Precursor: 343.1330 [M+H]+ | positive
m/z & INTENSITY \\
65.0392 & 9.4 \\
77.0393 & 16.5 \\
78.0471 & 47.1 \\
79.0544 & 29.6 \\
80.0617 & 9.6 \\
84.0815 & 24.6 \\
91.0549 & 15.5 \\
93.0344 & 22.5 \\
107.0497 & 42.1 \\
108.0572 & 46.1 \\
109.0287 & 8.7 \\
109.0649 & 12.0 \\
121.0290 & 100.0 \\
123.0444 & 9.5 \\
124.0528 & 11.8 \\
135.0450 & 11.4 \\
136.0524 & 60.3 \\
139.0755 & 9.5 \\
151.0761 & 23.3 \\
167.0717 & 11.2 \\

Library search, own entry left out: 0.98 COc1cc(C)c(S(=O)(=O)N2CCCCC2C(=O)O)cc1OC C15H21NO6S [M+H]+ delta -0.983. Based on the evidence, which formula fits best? C15H22N2O5S. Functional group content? lactam; methoxy; sulfonamide; benzene ring. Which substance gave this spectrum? 4,5-dimethoxy-2-methyl-N-(2-oxoazepan-3-yl)benzene-1-sulfonamide. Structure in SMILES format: COc1cc(C)c(S(=O)(=O)NC2CCCCNC2=O)cc1OC. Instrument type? Bruker timsTOF Pro 2. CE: 60 eV. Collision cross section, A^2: 180.6.
